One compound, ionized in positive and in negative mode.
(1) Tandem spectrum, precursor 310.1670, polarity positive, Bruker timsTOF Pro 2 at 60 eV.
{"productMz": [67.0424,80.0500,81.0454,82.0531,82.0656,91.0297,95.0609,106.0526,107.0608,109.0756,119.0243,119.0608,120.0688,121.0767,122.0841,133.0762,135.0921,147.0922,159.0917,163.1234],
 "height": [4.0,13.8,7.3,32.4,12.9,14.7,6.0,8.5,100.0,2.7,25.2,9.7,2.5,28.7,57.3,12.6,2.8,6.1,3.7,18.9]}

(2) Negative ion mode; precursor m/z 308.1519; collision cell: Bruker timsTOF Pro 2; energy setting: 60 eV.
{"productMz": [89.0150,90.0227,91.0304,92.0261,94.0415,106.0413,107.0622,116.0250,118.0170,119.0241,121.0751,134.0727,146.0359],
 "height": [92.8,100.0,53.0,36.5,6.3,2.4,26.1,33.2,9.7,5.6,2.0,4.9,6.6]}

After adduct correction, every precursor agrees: 309.1597 from 310.1670 as [M+H]+, 309.1592 from 308.1519 as [M-H]-.
Chemical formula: C17H19N5O
Which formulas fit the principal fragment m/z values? from the [M+H]+ precursor, 122.0841 C7H10N2+; 121.0767 C7H9N2+; 119.0243 C6H3N2O+; 107.0608 C6H7N2+; 82.0531 C4H6N2+
Top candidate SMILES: CC1(C)CN(C(=O)c2ccc(C#N)[nH]2)C1c1nccn1C1CC1
Identify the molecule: 5-[2-(1-cyclopropyl-1H-imidazol-2-yl)-3,3-dimethylazetidine-1-carbonyl]-1H-pyrrole-2-carbonitrile
